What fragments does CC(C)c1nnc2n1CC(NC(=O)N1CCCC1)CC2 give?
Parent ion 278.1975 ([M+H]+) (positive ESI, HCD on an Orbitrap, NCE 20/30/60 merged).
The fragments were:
large (>30%): 207.124, 278.198. medium (5-30%): 164.119, 125.095, 55.054, 192.101. small (<5%): 72.081, 191.093, 98.060, 122.071, 138.103, 68.049.
